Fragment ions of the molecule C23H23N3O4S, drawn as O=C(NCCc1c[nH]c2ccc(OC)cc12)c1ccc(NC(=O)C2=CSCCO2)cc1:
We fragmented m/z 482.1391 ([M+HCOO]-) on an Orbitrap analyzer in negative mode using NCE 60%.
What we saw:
strong (>30%): 72.9747 [C2HOS-]
medium (5-30%): 44.9977 60.9747 144.0447 161.0348 319.0953 334.1189 [C19H16N3O3-]
weak (<5%): 41.9980 [CNO-] 58.9955 [C2H3S-] 135.0556 293.1161 308.1385
